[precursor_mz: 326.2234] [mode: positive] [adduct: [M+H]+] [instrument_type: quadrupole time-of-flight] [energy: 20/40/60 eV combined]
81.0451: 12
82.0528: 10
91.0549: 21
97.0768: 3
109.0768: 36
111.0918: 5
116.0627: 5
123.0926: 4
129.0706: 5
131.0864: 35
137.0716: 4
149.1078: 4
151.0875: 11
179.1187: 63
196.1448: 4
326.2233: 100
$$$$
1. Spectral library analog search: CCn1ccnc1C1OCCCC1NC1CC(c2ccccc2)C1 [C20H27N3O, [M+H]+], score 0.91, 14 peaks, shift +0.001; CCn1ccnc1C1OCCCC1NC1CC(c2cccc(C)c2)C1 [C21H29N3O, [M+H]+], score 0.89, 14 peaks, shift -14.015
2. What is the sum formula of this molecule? C20H27N3O
3. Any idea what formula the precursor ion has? C20H28N3O+
4. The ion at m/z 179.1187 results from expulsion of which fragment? C10H13N
5. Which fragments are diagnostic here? 91.0549 = benzyl/tropylium
6. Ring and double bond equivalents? 9
7. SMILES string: CCn1ccnc1C1OCCCC1NC1CCc2ccccc2C1
